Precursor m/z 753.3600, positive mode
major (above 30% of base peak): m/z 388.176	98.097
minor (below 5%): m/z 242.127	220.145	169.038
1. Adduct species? [2M+Na]+
2. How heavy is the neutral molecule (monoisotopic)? 365.1852
3. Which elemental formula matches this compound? C20H23N5O2
4. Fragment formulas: 242.127 C12H17N3NaO+; 220.145 C12H18N3O+; 98.097 C6H12N+
5. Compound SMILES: C(=O)(Cc1cnn(C)c1)N1CCCCCC1c1noc(-c2ccccc2)n1
6. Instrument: Bruker timsTOF Pro 2
7. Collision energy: 60 eV
8. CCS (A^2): 266.4
